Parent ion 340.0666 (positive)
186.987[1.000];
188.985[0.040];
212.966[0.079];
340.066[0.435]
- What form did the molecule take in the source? [M+H]+
- Provide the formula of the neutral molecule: C14H18BrN3O2
- Assign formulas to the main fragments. 212.966 C7H6BrN2O+, 186.987 C6H8BrN2+
- Predicted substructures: urea, pyridine, aryl bromide
- Give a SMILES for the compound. Cc1nccc(NC(=O)NC2CCOC2C2CC2)c1Br
- Which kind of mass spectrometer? Bruker timsTOF Pro 2
- CE: 20 eV
- CCS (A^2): 175.1
